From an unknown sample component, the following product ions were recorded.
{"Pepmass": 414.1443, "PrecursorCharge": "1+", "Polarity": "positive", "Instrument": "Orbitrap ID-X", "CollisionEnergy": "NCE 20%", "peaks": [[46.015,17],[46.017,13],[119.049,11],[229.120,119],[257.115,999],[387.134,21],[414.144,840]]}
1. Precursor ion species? [M+H]+
2. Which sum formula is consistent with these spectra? C19H20ClN7O2
3. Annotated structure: COc1ccc(Cl)cc1NC(=O)C1CCCN(c2cc(-n3cncn3)ncn2)C1
